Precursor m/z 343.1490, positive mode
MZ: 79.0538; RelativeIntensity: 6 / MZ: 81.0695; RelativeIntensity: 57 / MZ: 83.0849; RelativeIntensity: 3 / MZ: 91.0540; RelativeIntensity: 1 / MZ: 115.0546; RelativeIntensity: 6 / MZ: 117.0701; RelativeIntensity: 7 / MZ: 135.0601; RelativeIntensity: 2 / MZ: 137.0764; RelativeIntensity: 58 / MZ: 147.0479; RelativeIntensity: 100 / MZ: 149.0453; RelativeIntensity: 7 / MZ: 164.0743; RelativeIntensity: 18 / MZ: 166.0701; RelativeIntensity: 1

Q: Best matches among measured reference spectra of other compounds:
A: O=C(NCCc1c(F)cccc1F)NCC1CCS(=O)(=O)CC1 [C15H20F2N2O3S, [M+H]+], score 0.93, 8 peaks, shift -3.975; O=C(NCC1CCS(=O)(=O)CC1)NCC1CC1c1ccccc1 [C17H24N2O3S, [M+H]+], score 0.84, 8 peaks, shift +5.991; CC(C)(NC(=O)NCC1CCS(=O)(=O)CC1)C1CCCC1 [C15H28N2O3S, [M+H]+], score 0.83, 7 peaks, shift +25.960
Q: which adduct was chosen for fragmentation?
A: [M+H]+
Q: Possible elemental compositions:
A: C16H23FN2O3S (+1.1 ppm), C14H25F2O5P (+2.8 ppm), C14H28FO4PS (-3.7 ppm), C13H27O8P (-7.7 ppm); 62 CHNOPSFCl formulas within 10 ppm
Q: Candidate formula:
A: C16H23FN2O3S
Q: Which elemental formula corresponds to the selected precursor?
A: C16H24FN2O3S+
Q: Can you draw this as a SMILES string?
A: N(CCc1ccc(F)cc1C)C(=O)NCC1CCS(=O)(=O)CC1
Q: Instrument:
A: Bruker timsTOF Pro 2
Q: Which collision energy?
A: 40 eV
Q: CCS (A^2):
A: 174.1
